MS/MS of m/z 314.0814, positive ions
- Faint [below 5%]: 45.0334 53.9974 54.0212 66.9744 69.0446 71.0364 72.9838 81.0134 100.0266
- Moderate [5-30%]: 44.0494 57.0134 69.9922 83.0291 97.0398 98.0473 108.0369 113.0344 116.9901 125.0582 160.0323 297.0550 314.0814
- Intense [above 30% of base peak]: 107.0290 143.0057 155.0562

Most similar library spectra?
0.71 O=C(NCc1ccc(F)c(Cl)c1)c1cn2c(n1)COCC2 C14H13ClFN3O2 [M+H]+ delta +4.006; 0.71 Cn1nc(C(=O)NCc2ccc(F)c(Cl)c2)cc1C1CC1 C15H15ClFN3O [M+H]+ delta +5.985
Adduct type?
[M+H]+
Provide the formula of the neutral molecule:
C12H13ClFN5O2
Fragmentation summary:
155.0562 C5H7N4O2+; 143.0057 C7H5ClF+; 107.0290 C7H4F+
Q: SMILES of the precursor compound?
Nc1nonc1C(=O)NCCNCc1c(F)cccc1Cl
Instrument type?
Orbitrap ID-X, MSn scans merged into one pseudo-MS2
Which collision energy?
merged NCE 20/30/40/60
